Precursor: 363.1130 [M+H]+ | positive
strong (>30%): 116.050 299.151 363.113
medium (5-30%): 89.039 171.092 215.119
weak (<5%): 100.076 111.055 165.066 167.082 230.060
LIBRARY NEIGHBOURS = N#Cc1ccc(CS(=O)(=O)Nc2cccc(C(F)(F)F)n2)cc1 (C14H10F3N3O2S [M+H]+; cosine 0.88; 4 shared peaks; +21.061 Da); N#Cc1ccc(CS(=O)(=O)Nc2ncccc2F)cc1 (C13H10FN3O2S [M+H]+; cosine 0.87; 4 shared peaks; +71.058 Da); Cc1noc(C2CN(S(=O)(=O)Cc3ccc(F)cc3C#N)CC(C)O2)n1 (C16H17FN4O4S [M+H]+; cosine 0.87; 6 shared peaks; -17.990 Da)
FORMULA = C16H18N4O4S
FRAGMENTS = 167.082 C8H11N2O2+; 116.050 C8H6N+; 89.039 C7H5+
SMILES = Cc1noc(C2CCC(CNS(=O)(=O)Cc3cccc(C#N)c3)O2)n1
INSTRUMENT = Bruker timsTOF Pro 2
COLLISION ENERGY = 20/40/60 eV combined
CCS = 180.1
